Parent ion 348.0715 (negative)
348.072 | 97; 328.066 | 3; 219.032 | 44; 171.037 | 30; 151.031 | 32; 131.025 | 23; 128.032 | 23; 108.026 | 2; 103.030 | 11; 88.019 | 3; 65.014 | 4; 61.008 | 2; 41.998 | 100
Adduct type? [M-H]-. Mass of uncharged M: 349.0793. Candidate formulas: C8H18F2N5O4PS (+0.7 ppm), C17H14ClF2N3O (-1.6 ppm), C18H12FN5S (-2.8 ppm), C12H20ClN5OS2 (-2.9 ppm), C12H11F4N5O3 (-2.9 ppm); 49 CHNOPSFCl formulas within 5 ppm. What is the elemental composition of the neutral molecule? C17H14ClF2N3O. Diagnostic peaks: 41.998 = cyanate. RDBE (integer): 11. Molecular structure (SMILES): O=C(NCCc1c[nH]c2ccc(Cl)cc12)C(F)(F)c1cccnc1. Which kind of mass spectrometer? Orbitrap ID-X, MSn scans merged into one pseudo-MS2. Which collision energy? merged NCE 20/30/40/60.
